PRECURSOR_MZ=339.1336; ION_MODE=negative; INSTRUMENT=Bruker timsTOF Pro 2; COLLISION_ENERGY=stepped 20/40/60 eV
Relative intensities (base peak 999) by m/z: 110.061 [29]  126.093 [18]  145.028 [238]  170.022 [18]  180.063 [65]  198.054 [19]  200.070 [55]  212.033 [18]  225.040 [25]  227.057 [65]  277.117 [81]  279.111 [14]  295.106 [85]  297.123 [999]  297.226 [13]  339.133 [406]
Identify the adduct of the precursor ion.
[M-H]-
State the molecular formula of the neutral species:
C17H19F3N2O2
Label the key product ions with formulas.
297.123 C15H16F3N2O-; 295.106 C15H14F3N2O-; 145.028 C7H4F3-
Q: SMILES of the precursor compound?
CC(=O)N1CCCC1C(=O)NC1(c2ccc(C(F)(F)F)cc2)CC1
